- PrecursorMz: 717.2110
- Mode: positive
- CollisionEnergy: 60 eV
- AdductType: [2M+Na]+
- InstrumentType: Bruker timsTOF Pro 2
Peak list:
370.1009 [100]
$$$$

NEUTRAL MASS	347.1104
FORMULA	C17H18FN3O2S
